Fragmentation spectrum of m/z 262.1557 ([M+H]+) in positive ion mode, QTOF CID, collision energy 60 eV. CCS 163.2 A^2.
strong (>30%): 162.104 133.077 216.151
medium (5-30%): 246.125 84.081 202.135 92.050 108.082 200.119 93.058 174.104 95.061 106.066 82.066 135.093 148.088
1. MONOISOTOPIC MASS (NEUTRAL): 261.1477
2. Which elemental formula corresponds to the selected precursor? C14H20N3O2+
3. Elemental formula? C14H19N3O2
4. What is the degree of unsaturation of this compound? 7
5. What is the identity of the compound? 1-(2-cyclopropyl-6-methylpyrimidin-4-yl)-3-methylpyrrolidine-3-carboxylic acid
6. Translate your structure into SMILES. Cc1cc(N2CCC(C)(C(=O)O)C2)nc(C2CC2)n1
